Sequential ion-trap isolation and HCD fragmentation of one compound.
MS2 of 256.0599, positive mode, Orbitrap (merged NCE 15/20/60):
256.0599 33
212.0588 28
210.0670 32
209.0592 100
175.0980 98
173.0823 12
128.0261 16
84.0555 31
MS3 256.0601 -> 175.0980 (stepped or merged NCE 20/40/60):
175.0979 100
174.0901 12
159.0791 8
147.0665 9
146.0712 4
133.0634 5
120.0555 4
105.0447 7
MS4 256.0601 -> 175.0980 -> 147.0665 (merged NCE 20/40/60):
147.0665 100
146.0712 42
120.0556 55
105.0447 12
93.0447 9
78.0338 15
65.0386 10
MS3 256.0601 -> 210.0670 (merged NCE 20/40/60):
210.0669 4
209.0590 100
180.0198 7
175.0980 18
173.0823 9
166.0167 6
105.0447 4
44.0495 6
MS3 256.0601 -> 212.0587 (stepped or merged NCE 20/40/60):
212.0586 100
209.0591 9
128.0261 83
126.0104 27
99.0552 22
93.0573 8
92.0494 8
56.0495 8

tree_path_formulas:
C9H11ClN5O2+ -(ClNO2)-> C9H11N4+ -(C2H4)-> C7H7N4+
C9H11ClN5O2+ -(NO2)-> C9H11ClN4+
C9H11ClN5O2+ -(N2O)-> C9H11ClN3O+
ADDUCT: [M+H]+
FORMULA: C9H10ClN5O2
CLASS: Organic nitrogen compounds > Organonitrogen compounds > Guanidines
SMILES: O=[N+]([O-])NC1=NCCN1Cc1ccc(Cl)nc1
NAME: Imidacloprid
